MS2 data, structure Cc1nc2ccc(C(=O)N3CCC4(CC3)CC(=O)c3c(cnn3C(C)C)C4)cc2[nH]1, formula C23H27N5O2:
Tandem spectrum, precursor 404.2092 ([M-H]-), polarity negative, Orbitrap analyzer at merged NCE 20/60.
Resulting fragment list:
30-100%: 404.2074. 5-30%: 362.1608; 334.1547. 0-5%: 130.0532; 186.0667; 306.1600; 204.1136; 131.0611.
